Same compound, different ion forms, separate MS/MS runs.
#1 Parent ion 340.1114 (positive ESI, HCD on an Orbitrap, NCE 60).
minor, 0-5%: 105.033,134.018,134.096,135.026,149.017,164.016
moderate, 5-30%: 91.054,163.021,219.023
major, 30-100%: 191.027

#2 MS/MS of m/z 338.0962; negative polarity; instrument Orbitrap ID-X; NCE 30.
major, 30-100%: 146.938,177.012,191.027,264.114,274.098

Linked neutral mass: 339.1041 from 340.1114 as [M+H]+, 339.1035 from 338.0962 as [M-H]-
- Neutral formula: C18H17N3O2S
- Propose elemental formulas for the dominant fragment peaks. from the [M-H]- precursor, 191.027 C9H7N2OS-, 177.012 C8H5N2OS-
- Putative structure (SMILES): Cc1cc(C)cc(NC(=O)CSc2ccc(-c3ccco3)nn2)c1
